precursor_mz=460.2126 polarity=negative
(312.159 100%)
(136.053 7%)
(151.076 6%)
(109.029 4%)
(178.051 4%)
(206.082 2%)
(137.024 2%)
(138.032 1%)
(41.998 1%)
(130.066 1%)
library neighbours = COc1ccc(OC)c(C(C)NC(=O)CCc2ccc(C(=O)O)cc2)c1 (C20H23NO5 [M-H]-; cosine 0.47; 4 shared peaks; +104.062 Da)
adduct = [M-H]-
candidate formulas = C28H31NO5 (-0.8 ppm), C20H36Cl2F3N3O (+2.4 ppm), C19H36ClF3N3O2P (+2.8 ppm), C15H37Cl2N9OS (-4.4 ppm); 76 CHNOPSFCl formulas within 5 ppm
formula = C28H31NO5
fragments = 312.159 C19H22NO3-; 151.076 C9H11O2-; 136.053 C8H8O2-
smiles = COc1cc(C(=O)N(CCCc2ccccc2)Cc2ccc(CC(=O)O)cc2)cc(OC)c1C
instrument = Orbitrap ID-X
collision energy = merged NCE 15/20/60
